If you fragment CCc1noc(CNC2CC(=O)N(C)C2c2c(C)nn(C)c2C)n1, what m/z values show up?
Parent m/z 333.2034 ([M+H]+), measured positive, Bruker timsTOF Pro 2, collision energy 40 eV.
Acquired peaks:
<peaks>
96.0451 [13] (C5H6NO+)
111.0925 [16] (C6H11N2+)
123.0557 [12] (C6H7N2O+)
123.0926 [81] (C7H11N2+)
125.0717 [100] (C6H9N2O+)
135.0925 [16] (C8H11N2+)
147.0924 [40] (C9H11N2+)
149.1084 [20] (C9H13N2+)
162.1035 [24] (C9H12N3+)
163.1112 [14]
164.1197 [14] (C9H14N3+)
176.0956 [15]
176.1191 [49] (C10H14N3+)
178.1347 [14] (C10H16N3+)
204.1134 [36] (C11H14N3O+)
219.1252 [15] (C11H15N4O+)
</peaks>
CCS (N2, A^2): 176.3
